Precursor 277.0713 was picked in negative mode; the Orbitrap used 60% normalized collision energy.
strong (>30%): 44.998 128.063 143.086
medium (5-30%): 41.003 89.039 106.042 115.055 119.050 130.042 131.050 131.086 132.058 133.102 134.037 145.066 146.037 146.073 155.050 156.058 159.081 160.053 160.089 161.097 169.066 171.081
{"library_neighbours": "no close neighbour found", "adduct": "[M-H]-", "candidate_formulas": "C8H15FN6S2 (+0.8 ppm), C14H14O6 (-1.7 ppm), C8H15N4O5P (+2.1 ppm), C15H18OS2 (-4.8 ppm); 19 CHNOPSFCl formulas within 5 ppm", "formula": "C14H14O6", "precursor_ion": "C14H13O6-", "class": "Lipids and lipid-like molecules > Prenol lipids", "smiles": "CCC1C(=O)OC23C=CC4C(C(=O)O)=COC(OC12)C43", "name": "beta-Dihydroplumericinic acid", "reported_from": "Himatanthus phagedaenicus"}
